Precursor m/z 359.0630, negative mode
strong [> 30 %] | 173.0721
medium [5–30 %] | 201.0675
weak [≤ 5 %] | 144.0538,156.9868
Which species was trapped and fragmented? [M-H]-
Deduce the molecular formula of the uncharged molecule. C18H17ClN2O2S
Report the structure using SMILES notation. CSc1ccc(Cl)c(C(=O)Nc2cccc(N3CCCC3=O)c2)c1
MS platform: Bruker timsTOF Pro 2
Energy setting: 40 eV
CCS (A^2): 193.8
